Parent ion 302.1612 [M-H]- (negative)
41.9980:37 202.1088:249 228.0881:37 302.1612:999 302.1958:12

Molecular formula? C15H21N5O2. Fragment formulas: 228.0881 C11H10N5O-, 202.1088 C10H12N5-, 41.9980 CNO-. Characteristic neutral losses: C5H8O2 (a Boc group, as isobutene + CO2) to 202.1088. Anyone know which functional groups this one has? carbamate, piperazine, pyrimidine. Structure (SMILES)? CC(C)(C)OC(=O)N1CCN(c2ncnc3cc[nH]c23)CC1. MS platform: Orbitrap ID-X. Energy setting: NCE 20%.
